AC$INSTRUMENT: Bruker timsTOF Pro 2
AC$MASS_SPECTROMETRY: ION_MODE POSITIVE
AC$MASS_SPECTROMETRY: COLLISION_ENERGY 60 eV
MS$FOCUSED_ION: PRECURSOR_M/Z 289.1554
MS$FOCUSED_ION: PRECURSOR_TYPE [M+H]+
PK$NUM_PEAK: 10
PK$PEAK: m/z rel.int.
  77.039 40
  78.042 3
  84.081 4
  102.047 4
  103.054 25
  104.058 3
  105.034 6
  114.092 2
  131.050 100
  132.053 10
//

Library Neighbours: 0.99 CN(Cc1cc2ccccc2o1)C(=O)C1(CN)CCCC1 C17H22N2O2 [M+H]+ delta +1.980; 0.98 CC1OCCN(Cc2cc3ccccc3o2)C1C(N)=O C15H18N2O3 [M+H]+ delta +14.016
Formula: C16H20N2O3
Fragments: 131.050 C9H7O+, 103.054 C8H7+, 102.047 C8H6+, 84.081 C5H10N+, 77.039 C6H5+
Diagnostic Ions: 77.039 = phenyl
Rdbe: 8
Groups: amide; tertiary amine; benzene ring; morpholine; furan
Name: N-[(1-benzofuran-2-yl)methyl]-4-ethylmorpholine-2-carboxamide
Smiles: CCN1CCOC(C(=O)NCc2cc3ccccc3o2)C1
